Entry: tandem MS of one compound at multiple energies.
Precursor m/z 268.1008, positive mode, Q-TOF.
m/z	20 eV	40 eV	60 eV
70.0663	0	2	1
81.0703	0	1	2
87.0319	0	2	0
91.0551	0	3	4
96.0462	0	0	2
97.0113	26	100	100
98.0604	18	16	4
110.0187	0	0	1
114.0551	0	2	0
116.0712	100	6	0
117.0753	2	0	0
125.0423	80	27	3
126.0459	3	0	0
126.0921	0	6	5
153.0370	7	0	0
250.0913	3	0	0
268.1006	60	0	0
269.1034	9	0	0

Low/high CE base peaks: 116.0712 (C5H10NO2+) / 97.0113 (C5H5S+).
Question: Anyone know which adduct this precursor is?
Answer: [M+H]+
Question: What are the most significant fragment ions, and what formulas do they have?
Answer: 125.0423 C7H9S+, 116.0712 C5H10NO2+, 98.0604 C5H8NO+, 97.0113 C5H5S+
Question: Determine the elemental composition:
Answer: C13H17NO3S
Question: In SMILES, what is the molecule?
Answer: N1(C(=O)C(C)Cc2cccs2)CCC(C(=O)O)C1
